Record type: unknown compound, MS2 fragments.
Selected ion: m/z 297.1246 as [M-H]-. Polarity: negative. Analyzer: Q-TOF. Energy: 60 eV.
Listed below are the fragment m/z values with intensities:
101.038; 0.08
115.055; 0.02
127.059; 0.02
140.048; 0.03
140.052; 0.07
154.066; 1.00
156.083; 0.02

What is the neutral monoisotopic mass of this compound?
298.1317
Any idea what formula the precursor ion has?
C17H17N2O3-
What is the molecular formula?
C17H18N2O3
Sum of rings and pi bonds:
10
Compound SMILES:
Cn1c(C(=O)N2CCC(C(=O)O)C2)ccc1-c1ccccc1
